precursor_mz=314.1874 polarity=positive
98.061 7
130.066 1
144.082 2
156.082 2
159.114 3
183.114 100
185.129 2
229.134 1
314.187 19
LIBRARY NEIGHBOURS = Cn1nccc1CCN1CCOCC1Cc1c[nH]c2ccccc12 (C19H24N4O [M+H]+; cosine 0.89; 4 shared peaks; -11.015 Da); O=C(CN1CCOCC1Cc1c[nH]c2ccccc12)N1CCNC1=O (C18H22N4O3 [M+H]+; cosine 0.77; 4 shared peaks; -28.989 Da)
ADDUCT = [M+H]+
NEUTRAL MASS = 313.1790
FORMULA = C18H23N3O2
RDBE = 9
SMILES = C1OCCN(CC(=O)N2CCC2)C1Cc1c[nH]c2ccccc12
INSTRUMENT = Bruker timsTOF Pro 2
COLLISION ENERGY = 20 eV
CCS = 169.3
